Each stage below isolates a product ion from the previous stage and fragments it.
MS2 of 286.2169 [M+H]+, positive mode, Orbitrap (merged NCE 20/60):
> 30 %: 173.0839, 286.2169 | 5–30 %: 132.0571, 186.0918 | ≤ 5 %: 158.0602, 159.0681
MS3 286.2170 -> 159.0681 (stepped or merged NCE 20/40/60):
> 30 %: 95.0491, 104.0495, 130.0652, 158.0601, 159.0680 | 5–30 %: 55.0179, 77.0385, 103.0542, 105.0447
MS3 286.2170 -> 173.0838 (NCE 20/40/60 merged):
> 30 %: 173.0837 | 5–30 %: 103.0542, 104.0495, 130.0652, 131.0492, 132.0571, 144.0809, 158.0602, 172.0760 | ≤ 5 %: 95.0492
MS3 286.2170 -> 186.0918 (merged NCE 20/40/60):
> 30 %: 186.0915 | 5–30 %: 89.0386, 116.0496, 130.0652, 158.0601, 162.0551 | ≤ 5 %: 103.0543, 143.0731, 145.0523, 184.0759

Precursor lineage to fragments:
C19H28NO+ -(C9H19)-> C10H9NO+
C19H28NO+ -(C8H17)-> C11H11NO+
C19H28NO+ -(C7H16)-> C12H12NO+
{"formula": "C19H27NO", "name": "1-Methyl-2-nonylquinolin-4(1H)-one", "smiles": "CCCCCCCCCc1cc(=O)c2ccccc2n1C"}
